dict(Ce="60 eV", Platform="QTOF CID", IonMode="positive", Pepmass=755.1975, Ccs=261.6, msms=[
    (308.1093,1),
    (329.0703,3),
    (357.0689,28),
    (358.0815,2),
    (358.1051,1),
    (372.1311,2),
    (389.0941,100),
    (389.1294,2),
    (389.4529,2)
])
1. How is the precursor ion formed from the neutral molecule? [2M+Na]+
2. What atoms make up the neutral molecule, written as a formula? C20H18N2O3S
